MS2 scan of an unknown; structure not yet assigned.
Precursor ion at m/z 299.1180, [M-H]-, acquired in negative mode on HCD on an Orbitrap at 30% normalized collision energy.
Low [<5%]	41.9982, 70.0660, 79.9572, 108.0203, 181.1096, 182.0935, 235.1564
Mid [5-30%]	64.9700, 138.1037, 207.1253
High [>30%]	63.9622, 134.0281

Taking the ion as [M-H]-, the neutral mass is 299.1180 + 1.0073 = 300.1253 Da.
Candidate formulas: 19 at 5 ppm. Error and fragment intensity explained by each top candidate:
C12H20N4O3S -1.1 ppm, 100%
C10H14F2N8O -2.0 ppm, 68%
C12H18ClFN6 -4.2 ppm, 66%
C9H21FN4O4S -4.9 ppm, 94%
Assigned: C12H20N4O3S; ppm error -1.1; rings + double bonds 5.
Given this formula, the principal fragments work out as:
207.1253 C10H15N4O-, loss of C2H4O2S
181.1096 C8H13N4O-, loss of C4H6O2S
138.1037 C7H12N3-, loss of C5H7NO3S
134.0281 C4H8NO2S-, loss of C8H11N3O
108.0203 C4H2N3O-, loss of C8H17NO2S
70.0660 C4H8N-, loss of C8H11N3O3S
64.9700 HO2S-, loss of C12H18N4O
63.9622 O2S-, loss of C12H19N4O
41.9982 CNO-, loss of C11H19N3O2S; cyanate
Answer: C12H20N4O3S, CC(C)(C)n1cc(NC(=O)N2CCS(=O)(=O)CC2)cn1
